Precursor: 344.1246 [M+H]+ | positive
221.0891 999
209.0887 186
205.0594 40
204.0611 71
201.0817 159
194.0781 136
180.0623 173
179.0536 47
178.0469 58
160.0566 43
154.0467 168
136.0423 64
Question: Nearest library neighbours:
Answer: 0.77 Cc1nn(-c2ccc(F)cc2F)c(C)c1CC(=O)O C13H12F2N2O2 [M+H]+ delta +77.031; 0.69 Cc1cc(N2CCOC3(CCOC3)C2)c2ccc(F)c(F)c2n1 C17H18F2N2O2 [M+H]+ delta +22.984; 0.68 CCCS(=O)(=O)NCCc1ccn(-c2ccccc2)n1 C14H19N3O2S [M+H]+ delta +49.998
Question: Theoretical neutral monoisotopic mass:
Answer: 343.1166
Question: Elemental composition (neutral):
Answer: C15H19F2N3O2S
Question: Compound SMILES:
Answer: Cc1nn(-c2ccc(F)cc2F)c(C)c1CNCCS(C)(=O)=O
Question: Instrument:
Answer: Bruker timsTOF Pro 2
Question: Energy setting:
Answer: 40 eV
Question: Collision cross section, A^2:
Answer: 170.4
